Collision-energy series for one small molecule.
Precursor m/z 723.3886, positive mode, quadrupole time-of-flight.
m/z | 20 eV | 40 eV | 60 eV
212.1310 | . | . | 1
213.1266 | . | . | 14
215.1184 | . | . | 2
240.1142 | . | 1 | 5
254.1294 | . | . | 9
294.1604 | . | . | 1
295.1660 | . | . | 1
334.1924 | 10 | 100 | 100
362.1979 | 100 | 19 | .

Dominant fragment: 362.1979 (C21H24N5O+) at low energy, 334.1924 (C21H24N3O+) at high energy.
- PRECURSOR_TYPE: [2M+H]+
- Determine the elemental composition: C21H23N5O
- Which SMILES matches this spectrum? C#CCCC1(CCC(=O)Nc2ccc(-c3ncc4n3CCCC4)cc2)N=N1
